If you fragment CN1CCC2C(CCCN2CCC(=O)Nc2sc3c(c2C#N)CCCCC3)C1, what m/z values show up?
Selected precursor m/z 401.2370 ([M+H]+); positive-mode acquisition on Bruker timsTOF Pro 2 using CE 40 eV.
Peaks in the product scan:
Mz = [84.0813, 96.0815, 110.0971, 112.1127, 122.0972, 124.1127, 138.1286, 155.1551, 167.1551, 330.1637, 356.1797, 401.2379]
ab = [0.461, 0.078, 0.907, 0.207, 0.193, 0.150, 0.170, 0.149, 1.000, 0.254, 0.564, 0.610]
ann = ["C5H10N+", "C6H10N+", "C7H12N+", "C7H14N+", "C8H12N+", "C8H14N+", "C9H16N+", "C9H19N2+", "C10H19N2+", "C18H24N3OS+", "C20H26N3OS+", "C22H33N4OS+"]
